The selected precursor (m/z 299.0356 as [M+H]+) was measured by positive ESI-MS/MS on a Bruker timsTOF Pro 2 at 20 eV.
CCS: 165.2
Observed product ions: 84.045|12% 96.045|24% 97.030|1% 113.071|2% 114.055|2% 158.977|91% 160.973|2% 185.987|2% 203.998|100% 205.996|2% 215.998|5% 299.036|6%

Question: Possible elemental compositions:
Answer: C13H12Cl2N2O2 (+2.5 ppm), C8H14N2O6S2 (-3.4 ppm), C8H11FN2O7S (+4.1 ppm); 71 CHNOPSFCl formulas within 10 ppm
Question: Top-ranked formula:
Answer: C13H12Cl2N2O2
Question: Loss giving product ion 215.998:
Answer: C4H5NO
Question: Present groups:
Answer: amide; benzene ring; aryl chloride
Question: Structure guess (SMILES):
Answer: Cc1oncc1CNC(=O)Cc1c(Cl)cccc1Cl
